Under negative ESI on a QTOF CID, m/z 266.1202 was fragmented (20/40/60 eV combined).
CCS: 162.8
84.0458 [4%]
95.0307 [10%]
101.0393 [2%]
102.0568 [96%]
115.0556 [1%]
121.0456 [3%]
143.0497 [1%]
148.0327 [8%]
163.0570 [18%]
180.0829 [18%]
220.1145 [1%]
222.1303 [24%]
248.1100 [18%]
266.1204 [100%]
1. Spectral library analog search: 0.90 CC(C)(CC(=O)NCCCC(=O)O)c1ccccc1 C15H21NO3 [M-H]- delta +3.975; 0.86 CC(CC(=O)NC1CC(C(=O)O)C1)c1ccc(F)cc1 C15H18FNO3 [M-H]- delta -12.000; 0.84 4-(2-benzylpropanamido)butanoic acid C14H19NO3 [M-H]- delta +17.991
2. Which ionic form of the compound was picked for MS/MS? [M-H]-
3. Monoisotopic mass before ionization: 267.1271
4. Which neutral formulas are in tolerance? C14H18FNO3 (+1.5 ppm), C8H19FN5O2P (+5.4 ppm), C7H15F2N7O2 (+7.3 ppm), C7H21N7S2 (-9.4 ppm); 16 CHNOPSFCl formulas within 10 ppm
5. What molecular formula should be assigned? C14H18FNO3
6. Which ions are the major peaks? 248.1100 C14H15FNO2-, 222.1303 C13H17FNO-, 180.0829 C10H11FNO-, 163.0570 C10H8FO-, 102.0568 C4H8NO2-
7. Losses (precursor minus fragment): H2O (water) to 248.1100, CO2 (carbon dioxide) to 222.1303
8. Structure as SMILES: CC(CC(=O)NCCCC(=O)O)c1ccc(F)cc1
